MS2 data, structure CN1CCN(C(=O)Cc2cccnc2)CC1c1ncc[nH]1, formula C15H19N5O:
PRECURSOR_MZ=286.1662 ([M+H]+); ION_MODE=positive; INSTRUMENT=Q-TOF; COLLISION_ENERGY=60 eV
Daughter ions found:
65.0390;109
69.0448;148
70.0654;282
82.0652;30
83.0603;118
84.0686;155
92.0498;999
97.0762;50
98.0841;191
99.0920;352
119.0608;59
120.0446;664
188.1185;116
Ion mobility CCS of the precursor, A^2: 159.9
